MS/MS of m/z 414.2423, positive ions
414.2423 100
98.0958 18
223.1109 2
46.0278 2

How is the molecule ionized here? [M+H]+. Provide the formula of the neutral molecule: C28H31NO2. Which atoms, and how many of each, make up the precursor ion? C28H32NO2+. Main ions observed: 98.0958 C6H12N+. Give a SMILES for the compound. Oc1ccc2c(c1)CCC(c1ccccc1)C2c1ccc(OCCN2CCCC2)cc1. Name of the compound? Lasofoxifene. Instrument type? Orbitrap ID-X. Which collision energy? 20% (normalized).
